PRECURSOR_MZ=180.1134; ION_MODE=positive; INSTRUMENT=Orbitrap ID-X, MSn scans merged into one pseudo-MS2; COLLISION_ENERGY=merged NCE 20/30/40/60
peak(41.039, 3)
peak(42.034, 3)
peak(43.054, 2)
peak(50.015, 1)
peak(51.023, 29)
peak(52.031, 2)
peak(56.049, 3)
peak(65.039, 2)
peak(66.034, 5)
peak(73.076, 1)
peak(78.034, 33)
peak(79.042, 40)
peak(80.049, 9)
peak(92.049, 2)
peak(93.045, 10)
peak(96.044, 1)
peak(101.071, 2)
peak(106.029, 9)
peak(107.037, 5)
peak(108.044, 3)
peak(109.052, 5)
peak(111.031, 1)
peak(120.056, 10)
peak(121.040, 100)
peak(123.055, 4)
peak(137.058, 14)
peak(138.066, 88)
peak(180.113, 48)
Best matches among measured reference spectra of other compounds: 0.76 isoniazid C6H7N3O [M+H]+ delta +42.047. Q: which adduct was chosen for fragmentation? [M+H]+. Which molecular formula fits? C9H13N3O. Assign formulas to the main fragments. 138.066 C6H8N3O+; 137.058 C6H7N3O+; 121.040 C6H5N2O+; 120.056 C6H6N3+; 93.045 C5H5N2+; 80.049 C5H6N+; 79.042 C5H5N+; 78.034 C5H4N+. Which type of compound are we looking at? Organoheterocyclic compounds > Pyridines and derivatives > Pyridinecarboxylic acids and derivatives. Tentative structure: CC(C)NNC(=O)c1ccncc1. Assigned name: iproniazid.
